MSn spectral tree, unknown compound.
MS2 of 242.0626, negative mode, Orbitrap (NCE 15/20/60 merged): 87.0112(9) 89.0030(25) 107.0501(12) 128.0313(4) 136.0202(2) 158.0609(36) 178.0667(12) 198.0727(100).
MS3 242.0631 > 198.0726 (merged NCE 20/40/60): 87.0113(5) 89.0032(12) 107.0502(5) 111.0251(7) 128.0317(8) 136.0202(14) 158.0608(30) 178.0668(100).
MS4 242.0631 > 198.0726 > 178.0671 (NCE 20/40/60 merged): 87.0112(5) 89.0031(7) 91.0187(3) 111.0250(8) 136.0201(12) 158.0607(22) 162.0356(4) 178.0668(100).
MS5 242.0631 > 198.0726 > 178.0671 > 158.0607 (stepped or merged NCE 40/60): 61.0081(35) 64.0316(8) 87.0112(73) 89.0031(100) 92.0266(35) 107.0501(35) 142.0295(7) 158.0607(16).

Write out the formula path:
C11H10F2NO3- -(CO2)-> C10H10F2NO- -(FH)-> C10H9FNO- -(FH)-> C10H8NO-
ADDUCT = [M-H]-
FORMULA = C11H11F2NO3
SMILES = O=C(O)c1cc(NC(=O)C(C)C)c(F)cc1F
